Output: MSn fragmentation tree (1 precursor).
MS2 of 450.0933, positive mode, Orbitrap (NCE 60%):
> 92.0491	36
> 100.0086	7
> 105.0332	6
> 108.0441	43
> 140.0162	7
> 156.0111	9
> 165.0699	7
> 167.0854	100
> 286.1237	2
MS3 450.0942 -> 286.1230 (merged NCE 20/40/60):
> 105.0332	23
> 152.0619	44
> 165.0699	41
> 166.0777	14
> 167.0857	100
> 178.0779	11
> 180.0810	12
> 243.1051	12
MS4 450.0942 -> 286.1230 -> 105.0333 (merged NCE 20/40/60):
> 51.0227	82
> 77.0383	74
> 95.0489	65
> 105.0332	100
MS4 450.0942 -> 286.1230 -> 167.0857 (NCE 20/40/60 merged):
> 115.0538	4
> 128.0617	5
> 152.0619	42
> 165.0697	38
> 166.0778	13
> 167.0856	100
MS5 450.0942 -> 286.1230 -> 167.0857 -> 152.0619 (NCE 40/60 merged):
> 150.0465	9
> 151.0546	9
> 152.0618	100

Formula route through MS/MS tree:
C23H20N3O3S2+ -(C3H4N2O2S2)-> C20H16NO+ -(C13H11N)-> C7H5O+
C23H20N3O3S2+ -(C3H4N2O2S2)-> C20H16NO+ -(C7H5NO)-> C13H11+ -(CH3)-> C12H8+
adduct	[M+H]+
formula	C23H19N3O3S2
smiles	O=C(Nc1ccc(S(=O)(=O)Nc2nccs2)cc1)C(c1ccccc1)c1ccccc1
